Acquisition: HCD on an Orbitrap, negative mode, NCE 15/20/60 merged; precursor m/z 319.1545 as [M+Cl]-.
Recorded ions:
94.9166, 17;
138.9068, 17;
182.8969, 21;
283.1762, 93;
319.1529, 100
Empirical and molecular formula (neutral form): C13H24N4O3. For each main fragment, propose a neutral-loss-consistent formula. 283.1762 C13H23N4O3-. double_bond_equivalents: 4. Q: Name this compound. Melanostatin. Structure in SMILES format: CC(C)CC(NC(=O)C1CCCN1)C(=O)NCC(N)=O. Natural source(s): Streptomyces clavifer.
